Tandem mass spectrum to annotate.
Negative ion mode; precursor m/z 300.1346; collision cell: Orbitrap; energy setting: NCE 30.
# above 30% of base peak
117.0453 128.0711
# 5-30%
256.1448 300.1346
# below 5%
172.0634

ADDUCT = [M-H]-
NEUTRAL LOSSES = CO2 (carbon dioxide) to 256.1448
FORMULA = C16H19N3O3
SMILES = CC(C(=O)N1CCC(C(=O)O)CC1)n1cnc2ccccc21
